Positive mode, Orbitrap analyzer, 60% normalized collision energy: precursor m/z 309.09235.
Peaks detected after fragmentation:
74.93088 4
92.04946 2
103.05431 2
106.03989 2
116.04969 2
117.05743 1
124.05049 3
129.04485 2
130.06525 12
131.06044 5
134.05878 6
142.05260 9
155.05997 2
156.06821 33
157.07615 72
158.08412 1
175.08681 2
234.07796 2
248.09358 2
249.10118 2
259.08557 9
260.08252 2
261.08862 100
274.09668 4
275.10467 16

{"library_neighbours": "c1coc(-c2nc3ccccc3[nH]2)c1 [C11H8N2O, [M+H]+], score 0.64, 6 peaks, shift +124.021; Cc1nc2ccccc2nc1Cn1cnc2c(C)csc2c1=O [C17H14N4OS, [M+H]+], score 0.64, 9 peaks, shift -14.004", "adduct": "[M+H]+", "formula": "C15H12N6S", "precursor_ion": "C15H13N6S+", "groups": "thioether; benzene ring; imidazole; pyrimidine", "smiles": "n1cnc2nc[nH]c2c1SCc1nc2ccccc2nc1C"}
